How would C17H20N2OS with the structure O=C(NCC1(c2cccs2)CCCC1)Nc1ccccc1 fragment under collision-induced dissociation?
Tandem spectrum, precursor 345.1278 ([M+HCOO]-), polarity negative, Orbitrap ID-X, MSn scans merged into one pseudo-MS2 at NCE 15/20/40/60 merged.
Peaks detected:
| m/z | rel. int. |
|---|---|
| 92.0505 | 100 |
| 44.9977 | 95 |
| 299.1219 | 21 |
| 148.0219 | 3 |
| 345.1270 | 3 |
